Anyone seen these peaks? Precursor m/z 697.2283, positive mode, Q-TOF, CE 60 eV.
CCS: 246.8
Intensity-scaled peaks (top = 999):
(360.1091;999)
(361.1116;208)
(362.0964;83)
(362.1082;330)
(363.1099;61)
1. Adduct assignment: [2M+Na]+
2. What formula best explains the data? C16H20ClN3O3
